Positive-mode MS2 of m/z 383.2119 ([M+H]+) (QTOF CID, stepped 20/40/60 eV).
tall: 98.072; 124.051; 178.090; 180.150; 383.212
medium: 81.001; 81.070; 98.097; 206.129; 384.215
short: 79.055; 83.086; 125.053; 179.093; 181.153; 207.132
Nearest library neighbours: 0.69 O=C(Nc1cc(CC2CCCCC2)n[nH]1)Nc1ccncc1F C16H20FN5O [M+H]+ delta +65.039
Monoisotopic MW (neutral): 382.2039
Formulas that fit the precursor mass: C16H24F2N8O (+1.3 ppm), C18H30N4O3S (+2.0 ppm), C11H24F6N8 (+4.7 ppm), C14H26N10OS (+9.0 ppm); 53 CHNOPSFCl formulas within 10 ppm
What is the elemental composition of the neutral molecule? C18H30N4O3S
Structure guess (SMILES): Cc1cc(NC(=O)NC2CCCCC2S(C)(=O)=O)nn1C1CCCCC1
